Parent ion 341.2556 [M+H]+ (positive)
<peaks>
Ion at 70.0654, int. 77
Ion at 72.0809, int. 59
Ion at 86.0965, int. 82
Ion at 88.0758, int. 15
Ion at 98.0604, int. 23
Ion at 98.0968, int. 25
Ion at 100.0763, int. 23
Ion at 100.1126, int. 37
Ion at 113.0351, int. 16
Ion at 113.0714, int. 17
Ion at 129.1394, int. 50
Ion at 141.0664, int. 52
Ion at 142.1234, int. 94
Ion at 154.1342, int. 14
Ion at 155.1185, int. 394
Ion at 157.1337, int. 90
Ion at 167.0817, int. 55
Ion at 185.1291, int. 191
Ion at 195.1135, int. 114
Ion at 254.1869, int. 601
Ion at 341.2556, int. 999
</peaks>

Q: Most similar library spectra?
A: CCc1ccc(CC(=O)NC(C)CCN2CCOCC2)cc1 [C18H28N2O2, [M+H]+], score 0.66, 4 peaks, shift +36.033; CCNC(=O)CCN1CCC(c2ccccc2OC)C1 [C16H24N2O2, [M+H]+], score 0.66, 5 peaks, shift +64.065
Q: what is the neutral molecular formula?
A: C17H32N4O3
Q: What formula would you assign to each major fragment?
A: 254.1869 C13H24N3O2+, 185.1291 C9H17N2O2+, 155.1185 C8H15N2O+
Q: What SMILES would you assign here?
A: CCCN1CCCN(C(=O)NC(C)C(C)N2CCOCC2)CC1=O
Q: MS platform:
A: Bruker timsTOF Pro 2
Q: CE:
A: stepped 20/40/60 eV
Q: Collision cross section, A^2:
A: 180.4
